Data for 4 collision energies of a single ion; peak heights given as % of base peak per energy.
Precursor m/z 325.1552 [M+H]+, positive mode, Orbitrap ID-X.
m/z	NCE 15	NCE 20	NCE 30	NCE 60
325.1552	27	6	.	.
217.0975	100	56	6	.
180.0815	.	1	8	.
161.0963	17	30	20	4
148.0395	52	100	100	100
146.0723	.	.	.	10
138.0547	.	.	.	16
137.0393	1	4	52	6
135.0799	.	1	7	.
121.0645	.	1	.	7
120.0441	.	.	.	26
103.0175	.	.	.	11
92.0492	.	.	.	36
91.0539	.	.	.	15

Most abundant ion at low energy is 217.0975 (C12H13N2O2+); at high energy it is 148.0395 (C8H6NO2+).
FRAGMENTS: 217.0975 C12H13N2O2+, 161.0963 C11H13O+, 148.0395 C8H6NO2+, 120.0441 C7H6NO+, 103.0175 C7H3O+, 92.0492 C6H6N+, 91.0539 C7H7+
FORMULA: C19H20N2O3
SMILES: COc1ccccc1C1CCCN1C(=O)c1cccc(C(N)=O)c1
